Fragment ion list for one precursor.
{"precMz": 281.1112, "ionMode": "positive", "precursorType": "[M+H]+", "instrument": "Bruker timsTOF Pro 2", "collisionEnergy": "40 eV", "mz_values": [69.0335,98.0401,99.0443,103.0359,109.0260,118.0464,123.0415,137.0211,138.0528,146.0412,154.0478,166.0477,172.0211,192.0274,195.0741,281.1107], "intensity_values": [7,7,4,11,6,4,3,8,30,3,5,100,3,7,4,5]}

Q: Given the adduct [M+H]+, what is the neutral mass? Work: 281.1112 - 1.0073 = 280.1039 Da.
Elemental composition C11H15F3N2O3 (+1.6 ppm, RDBE 4), picked from 28 formulas within 10 ppm.
Interpreting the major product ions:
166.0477 C6H7F3NO+, loss of C5H9NO2
138.0528 C5H7F3N+, loss of C6H9NO3
137.0211 C5H4F3O+, loss of C6H12N2O2
103.0359 C5H5F2+, loss of C6H11FN2O3
69.0335 C4H5O+, loss of C7H11F3N2O2
Fragments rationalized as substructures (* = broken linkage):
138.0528 *C1CN(*)CC1C(F)(F)F
69.0335 *C1(C)COC1
Matched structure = (3S,4S)-1-(3-methyloxetane-3-carbonyl)-4-(trifluoromethyl)pyrrolidine-3-carboxamide, C11H15F3N2O3, CC1(C(=O)N2CC(C(N)=O)C(C(F)(F)F)C2)COC1
Record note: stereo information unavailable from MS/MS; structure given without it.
